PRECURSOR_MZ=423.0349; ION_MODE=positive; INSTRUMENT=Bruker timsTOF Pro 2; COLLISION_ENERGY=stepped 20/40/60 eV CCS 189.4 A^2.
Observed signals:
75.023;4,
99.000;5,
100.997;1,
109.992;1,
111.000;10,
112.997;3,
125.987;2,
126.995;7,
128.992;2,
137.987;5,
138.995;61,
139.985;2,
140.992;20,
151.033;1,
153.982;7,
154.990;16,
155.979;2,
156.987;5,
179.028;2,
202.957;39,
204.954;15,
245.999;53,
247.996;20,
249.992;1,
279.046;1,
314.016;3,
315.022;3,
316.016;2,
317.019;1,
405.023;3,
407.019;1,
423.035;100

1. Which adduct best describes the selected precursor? [M+H]+
2. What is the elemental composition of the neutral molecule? C17H15ClN4O3S2
3. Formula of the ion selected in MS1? C17H16ClN4O3S2+
4. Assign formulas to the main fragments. 405.023 C17H14ClN4O2S2+; 314.016 C15H9ClN3OS+; 245.999 C9H9ClNO3S+; 202.957 C7H4ClO3S+; 138.995 C7H4ClO+; 111.000 C6H4Cl+; 75.023 C6H3+
5. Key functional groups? amide, sulfonamide, benzene ring, pyridine, thiazole, aryl chloride
6. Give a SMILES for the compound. CN(C)S(=O)(=O)c1ccc(Cl)c(C(=O)Nc2nc(-c3ccccn3)cs2)c1
